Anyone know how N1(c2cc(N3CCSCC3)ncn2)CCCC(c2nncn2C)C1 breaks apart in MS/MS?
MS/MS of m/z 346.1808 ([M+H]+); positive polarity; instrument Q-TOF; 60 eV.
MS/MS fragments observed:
**DOMINANT [>30%]** 135.0790 150.1029
**INTERMEDIATE [5-30%]** 110.0718 134.0718
**MINOR [<5%]** 84.0564 92.0499 107.0607 108.0684 109.0762 123.0918 124.0874 148.0874
CCS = 184.9
